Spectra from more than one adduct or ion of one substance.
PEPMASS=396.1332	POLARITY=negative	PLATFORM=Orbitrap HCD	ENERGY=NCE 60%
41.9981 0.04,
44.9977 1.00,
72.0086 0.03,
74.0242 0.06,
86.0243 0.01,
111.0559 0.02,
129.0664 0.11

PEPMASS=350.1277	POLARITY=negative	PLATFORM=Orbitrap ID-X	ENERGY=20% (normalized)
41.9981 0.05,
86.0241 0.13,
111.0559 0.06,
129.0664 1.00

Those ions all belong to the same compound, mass 351.1350 from 396.1332 as [M+HCOO]-, 351.1350 from 350.1277 as [M-H]-.
1. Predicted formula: C17H22ClN3O3
2. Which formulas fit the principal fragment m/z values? from the [M-H]- precursor, 129.0664 C5H9N2O2-; 111.0559 C5H7N2O-; 86.0241 C3H4NO2-; 41.9981 CNO-
3. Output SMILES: NC(=O)C1CN(C(=O)NCC2(c3ccc(Cl)cc3)CCC2)CCO1
